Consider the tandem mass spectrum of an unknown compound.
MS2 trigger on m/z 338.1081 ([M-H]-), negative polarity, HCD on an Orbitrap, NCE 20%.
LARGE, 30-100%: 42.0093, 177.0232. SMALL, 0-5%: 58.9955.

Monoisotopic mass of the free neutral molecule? 339.1154
Precursor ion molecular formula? C17H16N5OS-
What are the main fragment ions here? 177.0232 C7H5N4S-; 58.9955 C2H3S-
Interpret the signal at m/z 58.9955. C2H3S-
What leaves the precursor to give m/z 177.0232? C10H11NO
What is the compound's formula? C17H17N5OS
rdbe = 12
Structural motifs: amide; thioether; benzene ring
Please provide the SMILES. Cc1cccc(NC(=O)CCSc2nnnn2-c2ccccc2)c1
